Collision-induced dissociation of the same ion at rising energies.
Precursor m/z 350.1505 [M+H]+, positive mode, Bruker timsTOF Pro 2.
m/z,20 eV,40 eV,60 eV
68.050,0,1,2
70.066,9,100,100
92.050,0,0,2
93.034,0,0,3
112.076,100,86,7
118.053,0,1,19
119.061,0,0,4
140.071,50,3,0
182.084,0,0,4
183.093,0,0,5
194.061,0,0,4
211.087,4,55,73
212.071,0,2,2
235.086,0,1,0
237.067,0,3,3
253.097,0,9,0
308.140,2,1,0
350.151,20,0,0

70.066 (C4H8N+) becomes the base peak at high energy, while 112.076 (C6H10NO+) holds that role at low energy.
FRAGMENTS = 211.087 C13H11N2O+, 140.071 C7H10NO2+, 118.053 C7H6N2+, 112.076 C6H10NO+, 70.066 C4H8N+
FORMULA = C20H19N3O3
SMILES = CC(=O)N1CCCC1C(=O)Nc1ccc(-c2nc3ccccc3o2)cc1
